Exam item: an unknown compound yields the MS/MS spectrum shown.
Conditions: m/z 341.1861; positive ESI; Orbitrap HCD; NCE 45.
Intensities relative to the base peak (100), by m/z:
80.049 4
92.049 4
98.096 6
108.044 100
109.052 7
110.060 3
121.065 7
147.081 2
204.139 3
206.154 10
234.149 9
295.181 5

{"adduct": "[M+H]+", "formula": "C20H24N2O3", "smiles": "COc1ccc(CC2CCN(C(=O)C(O)c3cccnc3)CC2)cc1"}
